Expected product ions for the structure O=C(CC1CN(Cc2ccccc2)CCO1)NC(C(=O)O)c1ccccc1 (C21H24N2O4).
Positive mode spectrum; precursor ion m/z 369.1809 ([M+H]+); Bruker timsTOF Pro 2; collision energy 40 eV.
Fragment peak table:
mz <- c(79.055, 84.045, 91.055, 98.061, 104.050, 106.066, 107.050, 135.044, 144.081, 172.076, 176.107, 218.081, 218.118)
intensity <- c(6, 46, 100, 3, 2, 3, 13, 40, 5, 66, 6, 31, 2)
